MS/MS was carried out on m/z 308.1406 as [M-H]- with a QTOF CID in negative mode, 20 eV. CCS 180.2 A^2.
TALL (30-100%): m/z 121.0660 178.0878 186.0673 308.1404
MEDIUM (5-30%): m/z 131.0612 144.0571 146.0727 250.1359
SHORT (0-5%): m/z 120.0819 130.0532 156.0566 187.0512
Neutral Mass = 309.1477
Precursor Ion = C18H18N3O2-
Fragments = 186.0673 C10H8N3O-; 178.0878 C10H12NO2-; 121.0660 C8H9O-
Formula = C18H19N3O2
Rdbe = 11
Groups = amide; benzene ring; imidazole
Smiles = Cc1cccc(C)c1OCC(=O)NCc1nc2ccccc2[nH]1
